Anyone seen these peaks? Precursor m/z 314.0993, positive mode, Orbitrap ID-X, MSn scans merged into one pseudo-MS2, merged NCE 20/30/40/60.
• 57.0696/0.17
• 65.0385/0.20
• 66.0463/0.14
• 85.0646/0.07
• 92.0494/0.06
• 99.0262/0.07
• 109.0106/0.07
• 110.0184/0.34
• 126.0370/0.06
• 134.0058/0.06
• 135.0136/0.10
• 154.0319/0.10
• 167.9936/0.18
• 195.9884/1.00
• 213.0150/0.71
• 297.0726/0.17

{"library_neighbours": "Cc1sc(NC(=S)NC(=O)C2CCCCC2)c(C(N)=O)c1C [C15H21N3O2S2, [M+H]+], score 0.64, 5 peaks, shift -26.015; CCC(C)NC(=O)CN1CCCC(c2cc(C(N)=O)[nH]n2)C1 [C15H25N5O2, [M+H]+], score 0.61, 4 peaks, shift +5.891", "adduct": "[M+H]+", "neutral_mass": "313.0919", "formula": "C13H19N3O2S2", "fragments": "213.0150 C8H9N2OS2+; 195.9884 C8H6NOS2+; 110.0184 C6H6S+", "diagnostic_ions": "57.0696 = butyl cation", "smiles": "Cc1sc(NC(=S)NC(=O)CC(C)C)c(C(N)=O)c1C"}
